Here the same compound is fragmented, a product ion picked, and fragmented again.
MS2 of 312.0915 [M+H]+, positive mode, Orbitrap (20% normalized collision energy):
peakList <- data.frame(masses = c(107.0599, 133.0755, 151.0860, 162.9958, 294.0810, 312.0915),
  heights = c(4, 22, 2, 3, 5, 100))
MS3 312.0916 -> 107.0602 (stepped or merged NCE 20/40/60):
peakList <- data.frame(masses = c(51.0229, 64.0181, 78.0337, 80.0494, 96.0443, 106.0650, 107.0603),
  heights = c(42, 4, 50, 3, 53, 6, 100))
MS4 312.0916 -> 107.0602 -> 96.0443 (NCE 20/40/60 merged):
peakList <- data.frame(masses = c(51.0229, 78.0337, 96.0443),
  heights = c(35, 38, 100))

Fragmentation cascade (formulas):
C15H14N5OS+ -(C9H7N3OS)-> C6H7N2+
{"formula": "C15H13N5OS", "smiles": "O=C(NC1CN(c2ccccn2)C1)c1ccc2nsnc2c1"}
